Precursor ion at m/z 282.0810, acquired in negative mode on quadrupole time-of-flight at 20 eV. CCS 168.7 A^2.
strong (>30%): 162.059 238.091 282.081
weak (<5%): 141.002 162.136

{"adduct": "[M-H]-", "candidate_formulas": "C13H17NO4S (+1.6 ppm), C11H19F2NOS2 (+2.3 ppm), C14H13N5S (-3.1 ppm), C15H19Cl2N (-4.2 ppm), C7H18N5O3PS (+5.2 ppm); 26 CHNOPSFCl formulas within 10 ppm", "formula": "C13H17NO4S", "fragments": "238.091 C12H16NO2S-, 162.059 C6H12NO2S-", "neutral_losses": "CO2 (carbon dioxide) to 238.091", "rdbe": "6", "smiles": "CC1CCCN(S(=O)(=O)c2cccc(C(=O)O)c2)C1"}
